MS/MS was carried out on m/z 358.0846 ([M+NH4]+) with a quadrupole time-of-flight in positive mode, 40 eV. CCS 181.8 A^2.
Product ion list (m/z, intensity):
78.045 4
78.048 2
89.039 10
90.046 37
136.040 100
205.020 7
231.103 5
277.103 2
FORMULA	C17H12N2O4S
SMILES	O=[N+]([O-])c1cccc(CN2c3cccc4cccc(c34)S2(=O)=O)c1
